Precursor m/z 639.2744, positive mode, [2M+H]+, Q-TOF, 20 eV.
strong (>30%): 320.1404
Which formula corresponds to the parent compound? C16H18FN3O3
